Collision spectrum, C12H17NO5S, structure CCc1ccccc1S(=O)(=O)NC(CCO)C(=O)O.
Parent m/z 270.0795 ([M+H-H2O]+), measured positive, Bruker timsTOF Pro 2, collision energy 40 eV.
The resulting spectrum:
115.9580:22 105.0693:999[C8H9+] 79.0553:262[C6H7+] 77.0399:289[C6H5+] 72.0828:22
CCS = 216.4
